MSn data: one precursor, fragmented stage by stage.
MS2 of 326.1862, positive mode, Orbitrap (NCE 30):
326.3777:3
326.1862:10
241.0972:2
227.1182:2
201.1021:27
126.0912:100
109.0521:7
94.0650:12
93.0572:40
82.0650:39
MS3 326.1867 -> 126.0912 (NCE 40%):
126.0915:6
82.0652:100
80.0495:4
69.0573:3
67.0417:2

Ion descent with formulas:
C19H24N3O2+ -(C12H12N2O)-> C7H12NO+
Which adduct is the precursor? [M+H]+. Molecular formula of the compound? C19H23N3O2. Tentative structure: C1NCCC1CCC(=O)Nc1ccc(OCc2ccncc2)cc1.
